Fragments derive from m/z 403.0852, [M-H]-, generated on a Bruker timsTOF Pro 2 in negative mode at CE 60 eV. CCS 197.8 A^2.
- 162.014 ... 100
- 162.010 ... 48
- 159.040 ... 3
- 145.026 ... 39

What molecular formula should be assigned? C19H15F3N4OS. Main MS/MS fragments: 145.026 C7H4F3-. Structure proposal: O=C(NC1(c2cccc(C(F)(F)F)c2)CCC1)c1cnc(-c2ncccn2)s1.
